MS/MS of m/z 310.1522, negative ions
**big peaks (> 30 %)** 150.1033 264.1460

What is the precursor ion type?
[M+HCOO]-
State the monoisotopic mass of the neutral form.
265.1539
Possible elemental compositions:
C12H19N5O2 (+0.5 ppm), C12H27NOS2 (+2.2 ppm), C7H20ClN9 (+3.7 ppm), C9H20FN5O3 (-3.8 ppm)
What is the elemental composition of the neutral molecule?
C12H19N5O2
Ion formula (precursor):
C13H20N5O4-
Neutral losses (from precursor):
CH2O2 (formic acid from the adduct) to 264.1460
Structure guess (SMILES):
C(NC(=O)NC)C(=O)N1CCC(c2cnc[nH]2)CC1
MS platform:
Orbitrap ID-X
Energy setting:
15% (normalized)
